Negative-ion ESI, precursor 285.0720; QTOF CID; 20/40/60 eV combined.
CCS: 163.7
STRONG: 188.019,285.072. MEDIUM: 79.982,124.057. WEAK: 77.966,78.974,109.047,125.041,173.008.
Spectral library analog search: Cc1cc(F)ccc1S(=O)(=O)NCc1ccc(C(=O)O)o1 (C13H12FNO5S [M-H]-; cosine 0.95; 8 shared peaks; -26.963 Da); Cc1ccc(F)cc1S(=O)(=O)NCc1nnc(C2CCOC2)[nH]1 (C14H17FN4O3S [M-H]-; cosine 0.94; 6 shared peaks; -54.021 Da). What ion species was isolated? [M-H]-. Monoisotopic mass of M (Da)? 286.0787. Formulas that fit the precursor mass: C12H15FN2O3S (+1.9 ppm), C8H14F3N4O2P (-4.8 ppm), C10H12F2N6S (-6.8 ppm); 44 CHNOPSFCl formulas within 10 ppm. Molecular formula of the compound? C12H15FN2O3S. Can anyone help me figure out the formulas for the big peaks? 188.019 C7H7FNO2S-, 109.047 C7H6F-, 79.982 H2NO2S-, 78.974 HNO2S-. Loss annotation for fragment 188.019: C5H7NO. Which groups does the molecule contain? lactam, sulfonamide, benzene ring, aryl fluoride. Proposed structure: Cc1cc(S(=O)(=O)NC2CCC(=O)NC2)ccc1F.
